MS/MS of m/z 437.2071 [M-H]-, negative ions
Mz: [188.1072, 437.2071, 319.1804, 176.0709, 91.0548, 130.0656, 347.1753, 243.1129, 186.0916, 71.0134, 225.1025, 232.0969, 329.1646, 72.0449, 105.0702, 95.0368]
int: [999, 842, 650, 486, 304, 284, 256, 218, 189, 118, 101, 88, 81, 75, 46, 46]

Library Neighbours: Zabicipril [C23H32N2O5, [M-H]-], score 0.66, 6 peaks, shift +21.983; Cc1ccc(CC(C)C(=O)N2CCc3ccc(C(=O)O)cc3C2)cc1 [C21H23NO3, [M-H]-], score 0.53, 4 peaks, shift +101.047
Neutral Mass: 438.2155
Formula: C25H30N2O5
Fragments: 347.1753 C22H23N2O2-, 319.1804 C21H23N2O-, 243.1129 C14H15N2O2-, 188.1072 C12H14NO-, 186.0916 C12H12NO-, 176.0709 C10H10NO2-, 130.0656 C9H8N-, 91.0548 C7H7-
Smiles: CCOC(=O)C(CCc1ccccc1)NC(C)C(=O)N1Cc2ccccc2CC1C(=O)O
Name: quinapril
Instrument: Orbitrap ID-X
Collision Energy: stepped or merged NCE 20/30/60
